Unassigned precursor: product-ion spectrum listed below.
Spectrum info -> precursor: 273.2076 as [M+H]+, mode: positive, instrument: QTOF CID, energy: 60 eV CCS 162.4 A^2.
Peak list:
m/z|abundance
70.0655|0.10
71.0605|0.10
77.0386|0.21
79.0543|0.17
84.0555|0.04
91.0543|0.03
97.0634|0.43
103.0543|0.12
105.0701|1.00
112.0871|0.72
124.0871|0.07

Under [M+H]+, neutral M equals 273.2076 - 1.0073 = 272.2003 Da.
Mass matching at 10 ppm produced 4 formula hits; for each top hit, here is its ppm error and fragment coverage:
C16H24N4 +0.8 ppm, 100%
C13H25FN4O -3.4 ppm, 55%
C15H28O4 +5.7 ppm, 0%
C15H29ClN2 -5.9 ppm, 7%
Best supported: C16H24N4, mass error +0.8 ppm, RDBE 7.
Peak-by-peak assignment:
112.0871 C5H10N3+, loss of C11H15N
105.0701 C8H9+, loss of C8H16N4
103.0543 C8H7+, loss of C8H18N4
97.0634 C4H7N3+, loss of C12H18N
79.0543 C6H7+, loss of C10H18N4
77.0386 C6H5+, loss of C10H20N4; phenyl
70.0655 C4H8N+, loss of C12H17N3
Bond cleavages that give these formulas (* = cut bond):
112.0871 *c1nnc(CC)n1C
105.0701 *C(*)c1ccc(C)cc1
103.0543 *C(*)c1ccc(C)cc1
79.0543 *c1ccc(*)cc1
The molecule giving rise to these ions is CCc1nnc(CNC(CC)c2ccc(C)cc2)n1C (C16H24N4).
